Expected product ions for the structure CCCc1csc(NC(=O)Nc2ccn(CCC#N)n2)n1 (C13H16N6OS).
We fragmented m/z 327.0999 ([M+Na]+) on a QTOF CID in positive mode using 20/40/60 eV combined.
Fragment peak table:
peak_mz: [70.0660,93.0706,105.0717,149.0599,149.0648,159.0654,165.0454,185.0444,238.0981,327.1005]
RelativeIntensity: [0.17,0.18,0.15,0.30,0.10,0.32,0.12,1.00,0.08,0.06]
ion: [null,null,null,null,null,null,"C6H10N2NaS+","C7H6N4NaO+",null,"C13H16N6NaOS+"]
Collision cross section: 254.4
